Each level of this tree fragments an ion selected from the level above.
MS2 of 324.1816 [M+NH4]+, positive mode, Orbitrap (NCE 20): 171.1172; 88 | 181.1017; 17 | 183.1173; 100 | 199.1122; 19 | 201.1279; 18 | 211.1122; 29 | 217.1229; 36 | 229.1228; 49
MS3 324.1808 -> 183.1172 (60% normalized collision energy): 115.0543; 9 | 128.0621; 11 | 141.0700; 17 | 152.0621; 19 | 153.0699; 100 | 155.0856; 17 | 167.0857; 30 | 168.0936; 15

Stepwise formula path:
C17H26NO5+ -(C3H11NO5)-> C14H15+
Question: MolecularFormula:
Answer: C17H22O5
Question: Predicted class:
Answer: Lipids and lipid-like molecules > Prenol lipids > Terpene lactones
Question: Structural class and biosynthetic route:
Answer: Terpenoids / Sesquiterpenoids / Germacrane sesquiterpenoids
Question: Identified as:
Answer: Perymeniolide
Question: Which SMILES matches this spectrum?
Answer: C=C1C(=O)OC2C=C(COC(C)=O)CCC=C(CO)CCC12
Question: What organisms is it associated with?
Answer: Perymenium mendezii, Dicoma tomentosa, Dicoma schinzii and others
